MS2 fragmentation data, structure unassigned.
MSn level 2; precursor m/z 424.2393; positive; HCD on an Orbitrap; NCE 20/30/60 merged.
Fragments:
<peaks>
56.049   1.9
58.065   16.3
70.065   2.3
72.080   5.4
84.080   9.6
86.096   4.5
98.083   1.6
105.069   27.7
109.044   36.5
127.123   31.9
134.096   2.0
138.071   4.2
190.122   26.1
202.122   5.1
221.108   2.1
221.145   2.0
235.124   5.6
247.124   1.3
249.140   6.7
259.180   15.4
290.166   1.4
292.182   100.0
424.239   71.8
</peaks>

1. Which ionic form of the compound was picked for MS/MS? [M+H]+
2. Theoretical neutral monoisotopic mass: 423.2322
3. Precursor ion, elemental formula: C25H31FN3O2+
4. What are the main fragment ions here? 292.182 C16H23FN3O+; 127.123 C7H15N2+; 109.044 C7H6F+
5. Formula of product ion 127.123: C7H15N2+
6. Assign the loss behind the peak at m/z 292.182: C9H8O
7. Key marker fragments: 109.044 = fluorobenzyl
8. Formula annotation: C25H30FN3O2
9. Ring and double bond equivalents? 12
10. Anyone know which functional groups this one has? amide; lactam; tertiary amine; benzene ring; aryl fluoride
11. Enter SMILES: Cc1cccc(CC(=O)N2CCCN(C3CCN(Cc4ccc(F)cc4)C3=O)CC2)c1
12. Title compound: 1-[(4-FLUOROPHENYL)METHYL]-3-{4-[2-(3-METHYLPHENYL)ACETYL]-1,4-DIAZEPAN-1-YL}PYRROLIDIN-2-ONE
